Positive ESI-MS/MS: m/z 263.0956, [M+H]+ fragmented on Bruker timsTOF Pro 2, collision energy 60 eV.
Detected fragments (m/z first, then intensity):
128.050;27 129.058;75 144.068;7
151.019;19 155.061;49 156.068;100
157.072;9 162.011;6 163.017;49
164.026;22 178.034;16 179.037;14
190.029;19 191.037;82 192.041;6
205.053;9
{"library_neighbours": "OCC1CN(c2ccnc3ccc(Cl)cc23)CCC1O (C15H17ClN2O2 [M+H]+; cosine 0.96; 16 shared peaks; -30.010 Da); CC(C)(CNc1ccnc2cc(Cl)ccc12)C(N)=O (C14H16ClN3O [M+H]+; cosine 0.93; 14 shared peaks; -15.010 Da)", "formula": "C14H15ClN2O", "precursor_ion": "C14H16ClN2O+", "smiles": "OC1CCN(c2ccnc3cc(Cl)ccc23)CC1"}
